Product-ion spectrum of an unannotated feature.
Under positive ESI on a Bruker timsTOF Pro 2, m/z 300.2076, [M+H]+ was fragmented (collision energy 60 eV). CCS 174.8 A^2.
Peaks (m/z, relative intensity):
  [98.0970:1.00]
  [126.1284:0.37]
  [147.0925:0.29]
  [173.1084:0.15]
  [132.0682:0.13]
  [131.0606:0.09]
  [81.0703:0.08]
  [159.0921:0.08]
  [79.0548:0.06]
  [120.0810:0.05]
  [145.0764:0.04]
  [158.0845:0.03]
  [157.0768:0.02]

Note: [M+H]+ assumed; M = 300.2076 - 1.0073 = 299.2003 Da.
10 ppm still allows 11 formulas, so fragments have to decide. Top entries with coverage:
C18H25N3O +1.9 ppm, 100%
C8H23F2N9O +3.2 ppm, 74%
C16H30NO2P -3.7 ppm, 72%
C8H26FN9S -4.2 ppm, 70%
C11H22FN9 +7.0 ppm, 84%
Consensus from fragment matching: C18H25N3O (+1.9 ppm error, RDBE 8).
Here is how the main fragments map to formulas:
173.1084 C11H13N2+, loss of C7H13NO
159.0921 C10H11N2+, loss of C8H15NO
147.0925 C9H11N2+, loss of C9H15NO
132.0682 C8H8N2+, loss of C10H18NO
131.0606 C8H7N2+, loss of C10H19NO
126.1284 C8H16N+, loss of C10H10N2O
98.0970 C6H12N+, loss of C12H14N2O
81.0703 C6H9+, loss of C12H17N3O
79.0548 C6H7+, loss of C12H19N3O
The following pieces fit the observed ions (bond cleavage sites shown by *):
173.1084 *C(C)n1cnc2cc(C)c(C)cc21
147.0925 *n1cnc2cc(C)c(C)cc21
98.0970 *N1CCCCCC1
81.0703 *CCCCCC*
These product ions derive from Cc1cc2ncn(C(C)C(=O)N3CCCCCC3)c2cc1C, molecular formula C18H25N3O.
